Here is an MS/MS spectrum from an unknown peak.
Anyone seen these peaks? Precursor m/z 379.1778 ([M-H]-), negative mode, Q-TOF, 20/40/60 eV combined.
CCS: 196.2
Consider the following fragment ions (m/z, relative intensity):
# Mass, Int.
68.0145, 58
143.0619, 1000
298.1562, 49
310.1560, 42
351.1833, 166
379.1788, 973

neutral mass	380.1848
precursor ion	C21H23N4O3-
fragments	351.1833 C20H23N4O2-; 143.0619 C9H7N2-; 68.0145 C3H2NO-
neutral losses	CO (carbon monoxide) to 351.1833
formula	C21H24N4O3
rdbe	12
groups	amide, alcohol, benzene ring, imidazole
smiles	O=C(CCc1cnoc1)NC1CC(Cn2ccnc2-c2ccccc2)CC1O
